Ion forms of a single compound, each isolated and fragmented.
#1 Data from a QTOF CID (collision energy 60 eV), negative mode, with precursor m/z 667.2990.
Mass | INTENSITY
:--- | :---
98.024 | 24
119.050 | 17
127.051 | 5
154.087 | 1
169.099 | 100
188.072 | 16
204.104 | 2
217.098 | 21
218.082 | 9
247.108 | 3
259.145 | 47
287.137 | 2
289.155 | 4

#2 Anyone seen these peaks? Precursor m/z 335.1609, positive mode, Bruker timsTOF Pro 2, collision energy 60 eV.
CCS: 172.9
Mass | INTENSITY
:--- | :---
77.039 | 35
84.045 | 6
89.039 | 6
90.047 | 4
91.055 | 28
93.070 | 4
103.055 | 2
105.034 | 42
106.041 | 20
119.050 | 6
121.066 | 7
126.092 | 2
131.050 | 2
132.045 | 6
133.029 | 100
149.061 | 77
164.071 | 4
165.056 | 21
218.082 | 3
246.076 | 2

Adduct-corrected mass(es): 334.1531 from 667.2990 as [2M-H]-; 334.1536 from 335.1609 as [M+H]+.
{"formula": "C17H22N2O5", "fragments": "from the [2M-H]- precursor, 259.145 C15H19N2O2-, 217.098 C12H13N2O2-, 169.099 C8H13N2O2-, 119.050 C8H7O-, 98.024 C4H4NO2-", "smiles": "COc1ccc(CNC(=O)C2CC(=O)N(C(C)C)C2)cc1C(=O)O"}
